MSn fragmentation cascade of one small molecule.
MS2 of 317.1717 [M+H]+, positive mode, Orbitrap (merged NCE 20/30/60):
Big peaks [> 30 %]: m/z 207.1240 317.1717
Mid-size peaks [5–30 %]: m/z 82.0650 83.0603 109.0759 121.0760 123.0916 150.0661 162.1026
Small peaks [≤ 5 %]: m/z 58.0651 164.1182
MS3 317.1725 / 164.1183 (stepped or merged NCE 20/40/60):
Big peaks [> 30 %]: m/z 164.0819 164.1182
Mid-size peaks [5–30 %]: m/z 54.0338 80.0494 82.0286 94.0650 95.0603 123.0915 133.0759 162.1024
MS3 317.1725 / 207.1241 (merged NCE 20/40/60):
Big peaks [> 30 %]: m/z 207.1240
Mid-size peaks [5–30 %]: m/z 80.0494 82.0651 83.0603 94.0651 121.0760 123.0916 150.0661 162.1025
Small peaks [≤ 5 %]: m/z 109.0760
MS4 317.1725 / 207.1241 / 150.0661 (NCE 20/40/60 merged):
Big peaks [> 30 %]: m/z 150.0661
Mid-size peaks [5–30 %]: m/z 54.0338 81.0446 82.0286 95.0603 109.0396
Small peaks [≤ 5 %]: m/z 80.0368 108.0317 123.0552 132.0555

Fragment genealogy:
C15H21N6O2+, minus C6H7N3O2 gives C9H14N3+
C15H21N6O2+, minus C5H6N2O gives C10H15N4O+, minus C3H7N gives C7H8N3O+
{"formula": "C15H20N6O2", "smiles": "O=C(NC1CN(C)CC1c1cncn1C)c1nc(C2CC2)no1"}
